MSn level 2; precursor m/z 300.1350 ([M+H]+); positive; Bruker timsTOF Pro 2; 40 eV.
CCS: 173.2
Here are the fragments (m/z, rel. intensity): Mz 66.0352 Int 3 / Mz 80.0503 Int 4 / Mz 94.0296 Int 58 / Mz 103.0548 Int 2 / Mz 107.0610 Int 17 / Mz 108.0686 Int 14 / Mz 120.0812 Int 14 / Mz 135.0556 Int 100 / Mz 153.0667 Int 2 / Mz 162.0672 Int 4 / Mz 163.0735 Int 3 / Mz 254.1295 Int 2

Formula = C16H17N3O3
Smiles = Cc1ncc(C(=O)NC(Cc2ccccc2)C(=O)O)c(C)n1
